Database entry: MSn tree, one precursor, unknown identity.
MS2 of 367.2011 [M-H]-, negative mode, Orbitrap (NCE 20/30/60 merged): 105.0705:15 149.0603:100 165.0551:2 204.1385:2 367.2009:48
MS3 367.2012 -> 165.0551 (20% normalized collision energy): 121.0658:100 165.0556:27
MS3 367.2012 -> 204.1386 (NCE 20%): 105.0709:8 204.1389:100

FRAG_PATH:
C22H27N2O3- -(C9H9NO2)-> C13H18NO-
FORMULA: C22H28N2O3
CLASS: Benzene and substituted derivatives / Benzoic acids and derivatives
SMILES: COc1cccc(C(=O)NN(C(=O)c2cc(C)cc(C)c2)C(C)(C)C)c1C
NAME: Methoxyfenozide
